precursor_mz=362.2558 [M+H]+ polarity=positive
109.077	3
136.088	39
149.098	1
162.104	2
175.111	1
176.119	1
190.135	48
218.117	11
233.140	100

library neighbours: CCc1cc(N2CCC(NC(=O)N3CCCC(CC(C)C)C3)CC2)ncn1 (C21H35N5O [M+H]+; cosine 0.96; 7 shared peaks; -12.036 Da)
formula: C19H31N5O2
groups: alcohol, urea, piperidine, pyrimidine
smiles: C1CCN(C(=O)NC2CCN(c3cc(CC)ncn3)CC2)C(CCO)C1
instrument: Bruker timsTOF Pro 2
collision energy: 60 eV
ccs: 190.0
